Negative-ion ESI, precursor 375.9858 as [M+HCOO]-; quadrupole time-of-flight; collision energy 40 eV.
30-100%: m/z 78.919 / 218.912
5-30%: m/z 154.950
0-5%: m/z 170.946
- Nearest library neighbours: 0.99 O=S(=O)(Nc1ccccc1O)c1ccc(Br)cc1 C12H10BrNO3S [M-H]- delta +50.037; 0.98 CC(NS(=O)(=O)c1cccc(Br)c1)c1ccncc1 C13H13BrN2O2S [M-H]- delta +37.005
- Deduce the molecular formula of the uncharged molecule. C12H14BrNO3S
- MS2 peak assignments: 218.912 C6H4BrO2S-; 154.950 C6H4Br-; 78.919 Br-
- Which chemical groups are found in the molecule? amide; sulfone; benzene ring; aryl bromide
- Annotation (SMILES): O=C(CCS(=O)(=O)c1cccc(Br)c1)NC1CC1
